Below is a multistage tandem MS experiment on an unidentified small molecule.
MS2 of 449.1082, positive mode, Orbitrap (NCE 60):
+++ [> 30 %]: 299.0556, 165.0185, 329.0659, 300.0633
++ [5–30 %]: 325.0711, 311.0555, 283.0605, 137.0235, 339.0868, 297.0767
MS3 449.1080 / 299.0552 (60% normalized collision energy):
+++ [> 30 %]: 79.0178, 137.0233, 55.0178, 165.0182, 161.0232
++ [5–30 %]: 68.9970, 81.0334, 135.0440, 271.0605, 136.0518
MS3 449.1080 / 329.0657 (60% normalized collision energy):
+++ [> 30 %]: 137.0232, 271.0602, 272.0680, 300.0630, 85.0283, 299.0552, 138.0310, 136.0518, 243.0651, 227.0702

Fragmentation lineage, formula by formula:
C21H21O11+, minus C5H10O5 gives C16H11O6+
C21H21O11+, minus C4H8O4 gives C17H13O7+
Which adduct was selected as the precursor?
[M+H]+
Give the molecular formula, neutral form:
C21H20O11
So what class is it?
Phenylpropanoids and polyketides > Flavonoids > Flavonoid glycosides
Predicted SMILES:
OC1C(CO)OC(c2c(O)cc(O)c3c(=O)cc(-c4ccc(O)c(O)c4)oc23)C(O)C1O
What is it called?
Orientin
